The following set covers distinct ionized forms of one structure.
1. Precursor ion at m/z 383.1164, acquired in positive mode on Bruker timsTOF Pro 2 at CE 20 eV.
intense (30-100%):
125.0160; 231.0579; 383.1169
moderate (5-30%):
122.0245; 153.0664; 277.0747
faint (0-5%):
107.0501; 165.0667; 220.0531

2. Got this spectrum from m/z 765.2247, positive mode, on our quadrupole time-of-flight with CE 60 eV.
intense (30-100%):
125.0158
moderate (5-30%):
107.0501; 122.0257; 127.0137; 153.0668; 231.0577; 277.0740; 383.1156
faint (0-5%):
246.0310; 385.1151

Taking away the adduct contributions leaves 382.1091 from 383.1164 as [M+H]+; 382.1087 from 765.2247 as [2M+H]+.
formula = C21H19ClN2O3
fragments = from the [2M+H]+ precursor, 383.1156 C21H20ClN2O3+; 277.0740 C14H14ClN2O2+; 125.0158 C7H6Cl+; 107.0501 C7H7O+
smiles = CN(Cc1ccc(O)cc1)C(=O)c1ccc(=O)n(Cc2ccccc2Cl)c1
